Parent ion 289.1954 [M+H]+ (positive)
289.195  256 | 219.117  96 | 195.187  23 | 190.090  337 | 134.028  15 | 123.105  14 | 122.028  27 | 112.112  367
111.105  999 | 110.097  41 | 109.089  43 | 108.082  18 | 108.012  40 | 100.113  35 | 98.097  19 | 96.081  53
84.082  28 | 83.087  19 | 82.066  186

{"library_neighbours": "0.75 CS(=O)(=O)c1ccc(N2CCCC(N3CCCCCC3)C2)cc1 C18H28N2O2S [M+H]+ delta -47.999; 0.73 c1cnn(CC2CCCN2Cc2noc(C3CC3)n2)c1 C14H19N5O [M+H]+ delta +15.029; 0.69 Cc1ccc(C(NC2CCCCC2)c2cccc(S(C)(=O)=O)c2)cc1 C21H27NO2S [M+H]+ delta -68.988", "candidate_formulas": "C9H23F3N6O (-1.5 ppm), C14H28N2O2S (+3.4 ppm), C15H29O3P (+9.3 ppm); 10 CHNOPSFCl formulas within 10 ppm", "formula": "C14H28N2O2S", "fragments": "219.117 C9H19N2O2S+, 190.090 C8H16NO2S+, 112.112 C7H14N+, 111.105 C7H13N+, 110.097 C7H12N+, 109.089 C7H11N+, 96.081 C6H10N+, 82.066 C5H8N+", "diagnostic_ions": "84.082 = tetrahydropyridinium (piperidine type)", "rdbe": "2", "smiles": "CC1CCCCN1CCC1CCN(S(C)(=O)=O)CC1", "instrument": "Bruker timsTOF Pro 2", "collision_energy": "40 eV"}
